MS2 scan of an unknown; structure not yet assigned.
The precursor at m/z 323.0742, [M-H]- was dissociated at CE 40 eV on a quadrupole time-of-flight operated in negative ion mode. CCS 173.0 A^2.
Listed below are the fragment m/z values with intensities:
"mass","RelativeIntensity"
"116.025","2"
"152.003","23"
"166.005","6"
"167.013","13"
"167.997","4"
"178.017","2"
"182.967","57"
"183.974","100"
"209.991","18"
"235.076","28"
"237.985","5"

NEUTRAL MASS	324.0812
PRECURSOR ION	C14H16ClN4OS-
FRAGMENTS	237.985 C9H5ClN3OS-, 209.991 C8H5ClN3S-, 183.974 C6H3ClN3S-, 152.003 C6H3ClN3-
FORMULA	C14H17ClN4OS
RDBE	8
GROUPS	amide, thioether, pyridine, imidazole, aryl chloride
SMILES	C1CCC(NC(=O)C(C)Sc2nc3ncc(Cl)cc3[nH]2)C1
